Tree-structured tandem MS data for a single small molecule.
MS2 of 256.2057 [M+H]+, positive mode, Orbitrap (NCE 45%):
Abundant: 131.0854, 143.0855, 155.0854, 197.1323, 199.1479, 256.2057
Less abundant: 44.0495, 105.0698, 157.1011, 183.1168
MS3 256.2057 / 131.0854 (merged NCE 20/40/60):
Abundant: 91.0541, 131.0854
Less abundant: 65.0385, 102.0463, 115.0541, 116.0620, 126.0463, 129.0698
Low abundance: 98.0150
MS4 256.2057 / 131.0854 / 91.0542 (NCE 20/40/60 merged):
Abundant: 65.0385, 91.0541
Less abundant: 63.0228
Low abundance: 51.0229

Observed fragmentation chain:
C18H26N+, minus C8H15N gives C10H11+, minus C3H4 gives C7H7+
{"formula": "C18H25N", "smiles": "Cc1ccc2c(c1)C13CCCCC1C(C2)N(C)CC3", "name": "N,3-Dimethylmorphinan"}
